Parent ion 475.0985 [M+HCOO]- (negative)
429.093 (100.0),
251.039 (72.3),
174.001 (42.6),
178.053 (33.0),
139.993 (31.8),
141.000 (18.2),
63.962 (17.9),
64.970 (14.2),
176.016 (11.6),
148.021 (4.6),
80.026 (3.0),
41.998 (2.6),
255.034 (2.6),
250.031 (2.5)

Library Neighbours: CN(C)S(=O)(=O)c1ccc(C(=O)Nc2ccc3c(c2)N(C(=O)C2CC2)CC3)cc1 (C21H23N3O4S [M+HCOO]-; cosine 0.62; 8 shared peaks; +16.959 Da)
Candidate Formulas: C15H18F4N2O8 (+0.9 ppm), C16H20ClFN6O3S (+3.0 ppm), C24H18N2O4S (+3.6 ppm), C21H22N2O4S2 (-4.2 ppm), C10H20Cl2F4N8O2 (-4.5 ppm); 144 CHNOPSFCl formulas within 5 ppm
Formula: C21H22N2O4S2
Neutral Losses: CH2O2 (formic acid from the adduct) to 429.093
Groups: amide; sulfonamide; benzene ring; thiophene
Smiles: CN(CC1CCCO1)S(=O)(=O)c1ccc(C(=O)Nc2ccc3sccc3c2)cc1
Instrument: Orbitrap ID-X
Collision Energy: NCE 15/20/60 merged
